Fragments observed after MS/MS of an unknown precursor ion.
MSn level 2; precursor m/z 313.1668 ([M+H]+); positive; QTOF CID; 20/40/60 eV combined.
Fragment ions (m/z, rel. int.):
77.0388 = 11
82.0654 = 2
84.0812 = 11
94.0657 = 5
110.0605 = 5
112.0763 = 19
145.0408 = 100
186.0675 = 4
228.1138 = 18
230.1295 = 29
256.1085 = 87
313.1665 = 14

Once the [M+H]+ adduct is accounted for, M = 313.1668 - 1.0073 = 312.1595 Da.
formula_candidates=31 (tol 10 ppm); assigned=C17H20N4O2; error=+2.9 ppm; rdbe=10
Proposed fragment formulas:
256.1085 C14H14N3O2+, loss of C3H7N
230.1295 C13H16N3O+, loss of C4H5NO
228.1138 C13H14N3O+, loss of C4H7NO
145.0408 C8H5N2O+, loss of C9H16N2O
112.0763 C6H10NO+, loss of C11H11N3O
84.0812 C5H10N+, loss of C12H11N3O2; tetrahydropyridinium (piperidine type)
77.0388 C6H5+, loss of C11H16N4O2; phenyl
Portions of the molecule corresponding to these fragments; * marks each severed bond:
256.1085 *C(=O)N1CCC(c2nc(-c3ccccc3)no2)CC1
230.1295 *N1CCC(c2nc(-c3ccccc3)no2)CC1
228.1138 *N1CCC(c2nc(-c3ccccc3)no2)CC1
145.0408 *c1nc(-c2ccccc2)no1
Answer: C17H20N4O2, C=CCNC(=O)N1CCC(c2nc(-c3ccccc3)no2)CC1
